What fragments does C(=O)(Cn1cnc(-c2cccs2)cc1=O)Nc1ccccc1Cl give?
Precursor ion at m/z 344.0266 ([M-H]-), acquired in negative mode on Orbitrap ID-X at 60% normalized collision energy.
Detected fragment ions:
mz,intensity,formula
41.998,100,CNO-
177.012,64,
191.027,15,
